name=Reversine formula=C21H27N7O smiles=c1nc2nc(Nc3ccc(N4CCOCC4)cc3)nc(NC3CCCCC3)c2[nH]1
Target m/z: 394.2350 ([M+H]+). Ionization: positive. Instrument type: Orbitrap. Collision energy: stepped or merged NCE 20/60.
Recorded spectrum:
mz: 55.0543 105.0574 109.0509 117.0574 162.0916 163.0993 177.1026 178.1104 225.0888 295.1307 312.1572 394.2350
INTENSITY: 99 107 94 66 91 629 77 65 113 94 534 1000
